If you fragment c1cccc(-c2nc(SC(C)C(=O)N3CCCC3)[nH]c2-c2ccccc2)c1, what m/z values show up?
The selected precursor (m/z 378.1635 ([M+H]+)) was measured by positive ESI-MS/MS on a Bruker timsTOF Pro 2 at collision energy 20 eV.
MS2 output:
mz:307.0905 int:1000 / mz:378.1646 int:843 / mz:309.0892 int:67 / mz:72.0808 int:62
CCS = 197.2
